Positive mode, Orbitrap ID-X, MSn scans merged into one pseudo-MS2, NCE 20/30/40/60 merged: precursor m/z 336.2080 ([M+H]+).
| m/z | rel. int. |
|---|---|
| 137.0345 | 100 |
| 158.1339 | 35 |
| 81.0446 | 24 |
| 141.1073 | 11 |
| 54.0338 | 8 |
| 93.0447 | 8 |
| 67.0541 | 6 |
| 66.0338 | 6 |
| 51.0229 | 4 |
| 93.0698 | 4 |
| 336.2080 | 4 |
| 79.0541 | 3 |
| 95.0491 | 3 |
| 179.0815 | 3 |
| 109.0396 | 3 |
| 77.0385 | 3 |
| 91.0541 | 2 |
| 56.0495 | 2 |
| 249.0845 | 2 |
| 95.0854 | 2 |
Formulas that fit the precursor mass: C18H26FN3O2 (-0.5 ppm), C8H24F3N9O2 (+0.6 ppm), C11H26FN9S (-2.6 ppm), C20H30ClNO (-2.6 ppm), C21H25N3O (+2.9 ppm); 11 CHNOPSFCl formulas within 5 ppm
What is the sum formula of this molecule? C18H26FN3O2
What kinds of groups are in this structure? urea, pyridine, piperidine, pyrrolidine
Molecular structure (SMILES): CC(C)Oc1cnccc1NC(=O)N1C2CCC1CC(CCF)C2
